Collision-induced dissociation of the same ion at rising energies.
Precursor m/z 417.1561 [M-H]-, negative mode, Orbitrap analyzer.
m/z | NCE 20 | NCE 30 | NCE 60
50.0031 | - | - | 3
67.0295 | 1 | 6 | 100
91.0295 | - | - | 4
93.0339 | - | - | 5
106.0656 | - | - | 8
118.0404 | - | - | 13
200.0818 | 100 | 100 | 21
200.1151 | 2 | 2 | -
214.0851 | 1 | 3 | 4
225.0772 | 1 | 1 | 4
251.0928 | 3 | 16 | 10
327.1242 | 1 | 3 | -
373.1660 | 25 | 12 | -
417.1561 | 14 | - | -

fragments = 373.1660 C22H21N4O2-, 251.0928 C14H11N4O-, 118.0404 C6H4N3-, 67.0295 C3H3N2-
formula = C23H22N4O4
smiles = CCOc1ccccc1C1C=C(C(=O)O)Nc2c(C(=O)Nc3cccc(C)c3)cnn21
